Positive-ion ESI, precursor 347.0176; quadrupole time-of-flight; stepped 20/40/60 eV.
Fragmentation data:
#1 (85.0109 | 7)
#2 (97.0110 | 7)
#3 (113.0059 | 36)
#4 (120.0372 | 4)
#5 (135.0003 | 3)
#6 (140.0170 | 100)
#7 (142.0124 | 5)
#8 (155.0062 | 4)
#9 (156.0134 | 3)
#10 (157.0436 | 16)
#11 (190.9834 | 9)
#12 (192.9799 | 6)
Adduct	[M+H]+
Formula	C14H13Cl2FN2OS
Rdbe	8
Smiles	CC(NCc1cc(C(N)=O)cs1)c1cc(F)c(Cl)cc1Cl
